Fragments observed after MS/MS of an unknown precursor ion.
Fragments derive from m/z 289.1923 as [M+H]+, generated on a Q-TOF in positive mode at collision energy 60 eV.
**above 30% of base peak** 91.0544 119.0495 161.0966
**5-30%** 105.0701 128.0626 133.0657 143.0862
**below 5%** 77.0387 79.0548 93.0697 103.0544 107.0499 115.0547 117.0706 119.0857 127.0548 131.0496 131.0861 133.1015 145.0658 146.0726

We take [M+H]+, so the intact neutral weighs 289.1923 - 1.0073 = 288.1850 Da.
Note: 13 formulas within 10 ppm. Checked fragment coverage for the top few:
C10H24N8S +1.9 ppm, 47%
C17H24N2O2 +4.3 ppm, 100%
C12H22F2N6 -8.3 ppm, 52%
C22H24 -9.6 ppm, 59%
C10H21FN8O +9.7 ppm, 68%
Preferred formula C17H24N2O2 -- +4.3 ppm, RDBE 7, strongest fragment support.
Which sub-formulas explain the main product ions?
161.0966 C11H13O+, loss of C6H12N2O
128.0626 C10H8+, loss of C7H17N2O2
119.0495 C8H7O+, loss of C9H18N2O
105.0701 C8H9+, loss of C9H16N2O2
91.0544 C7H7+, loss of C10H18N2O2; benzyl/tropylium
Proposed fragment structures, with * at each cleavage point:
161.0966 *Cc1ccc2c(c1)CC(C)(C)O2
The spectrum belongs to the C17H24N2O2 compound CC1(C)Cc2cc(CN3CCC(C(N)=O)CC3)ccc2O1.
